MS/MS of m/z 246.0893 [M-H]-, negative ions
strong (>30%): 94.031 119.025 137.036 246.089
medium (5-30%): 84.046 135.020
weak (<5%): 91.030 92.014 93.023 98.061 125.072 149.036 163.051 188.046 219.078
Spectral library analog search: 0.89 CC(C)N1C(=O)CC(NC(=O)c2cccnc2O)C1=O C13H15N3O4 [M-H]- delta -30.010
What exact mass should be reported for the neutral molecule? 247.0957
Elemental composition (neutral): C12H13N3O3
Main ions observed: 137.036 C6H5N2O2-; 135.020 C6H3N2O2-; 125.072 C6H9N2O-; 119.025 C6H3N2O-; 94.031 C5H4NO-; 93.023 C5H3NO-; 84.046 C4H6NO-
Identify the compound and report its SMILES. Cc1noc(C)c1CNC(=O)c1ccc(O)nc1
Instrument: Bruker timsTOF Pro 2
Collision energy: 20/40/60 eV combined
Collision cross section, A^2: 162.8
